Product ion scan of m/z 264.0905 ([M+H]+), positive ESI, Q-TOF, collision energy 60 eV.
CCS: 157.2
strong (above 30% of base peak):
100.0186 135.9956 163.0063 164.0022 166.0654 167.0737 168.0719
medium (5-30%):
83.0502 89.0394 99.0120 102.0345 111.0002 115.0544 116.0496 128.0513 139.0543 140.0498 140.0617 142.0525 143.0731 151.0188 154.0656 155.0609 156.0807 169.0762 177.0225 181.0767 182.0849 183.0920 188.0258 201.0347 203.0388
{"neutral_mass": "263.0825", "precursor_ion": "C13H15ClN3O+", "fragments": "163.0063 C8H4ClN2+, 135.9956 C7H3ClN+, 100.0186 C7H2N+", "formula": "C13H14ClN3O", "rdbe": "8", "groups": "amide, aniline nitrogen, nitrile, benzene ring, pyrrolidine, aryl chloride", "smiles": "CC1CN(c2cc(Cl)ccc2C#N)CC1C(N)=O"}
